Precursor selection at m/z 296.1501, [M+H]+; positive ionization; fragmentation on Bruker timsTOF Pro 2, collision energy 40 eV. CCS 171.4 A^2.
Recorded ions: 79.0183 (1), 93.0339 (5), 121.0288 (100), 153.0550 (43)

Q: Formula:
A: C15H21NO5
Q: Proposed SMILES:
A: COC(=O)c1cc(CN(C)C(=O)C2(CO)CCC2)oc1C
